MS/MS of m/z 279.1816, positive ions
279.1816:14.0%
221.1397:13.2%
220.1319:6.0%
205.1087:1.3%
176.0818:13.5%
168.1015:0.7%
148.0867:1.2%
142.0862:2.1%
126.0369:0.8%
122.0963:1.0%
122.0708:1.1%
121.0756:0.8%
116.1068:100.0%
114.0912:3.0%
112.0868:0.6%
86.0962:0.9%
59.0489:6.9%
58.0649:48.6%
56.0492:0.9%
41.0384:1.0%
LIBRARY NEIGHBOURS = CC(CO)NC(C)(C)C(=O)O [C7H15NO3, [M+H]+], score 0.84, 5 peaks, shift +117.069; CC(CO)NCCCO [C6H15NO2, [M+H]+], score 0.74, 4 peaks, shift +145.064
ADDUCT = [M+H]+
FORMULA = C14H22N4O2
SMILES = CCN(Cc1cc(-c2cnn(C)c2C)no1)C(C)CO
INSTRUMENT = Orbitrap ID-X
COLLISION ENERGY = merged NCE 20/30/60
